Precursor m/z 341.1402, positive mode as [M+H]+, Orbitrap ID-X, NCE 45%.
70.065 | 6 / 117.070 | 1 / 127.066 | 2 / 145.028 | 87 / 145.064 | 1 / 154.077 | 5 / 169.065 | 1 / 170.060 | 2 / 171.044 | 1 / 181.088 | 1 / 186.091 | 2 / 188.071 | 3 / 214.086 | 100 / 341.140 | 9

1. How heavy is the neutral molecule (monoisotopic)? 340.1336
2. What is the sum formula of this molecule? C18H17FN4O2
3. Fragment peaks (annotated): 214.086 C13H12NO2+, 145.028 C9H5O2+, 70.065 C4H8N+
4. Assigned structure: Cc1ncnc(N2CCN(C(=O)c3cc4ccccc4o3)CC2)c1F
